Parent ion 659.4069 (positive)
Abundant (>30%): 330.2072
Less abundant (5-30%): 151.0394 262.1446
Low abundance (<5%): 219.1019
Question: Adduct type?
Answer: [2M+H]+
Question: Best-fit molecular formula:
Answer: C20H27NO3
Question: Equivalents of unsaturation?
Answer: 8
Question: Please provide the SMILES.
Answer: c1(OC2CCCC2)ccc(C(=O)N2CCCC2C2CC2)cc1OC
Question: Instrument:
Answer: Bruker timsTOF Pro 2
Question: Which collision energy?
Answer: 40 eV
Question: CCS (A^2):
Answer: 264.5
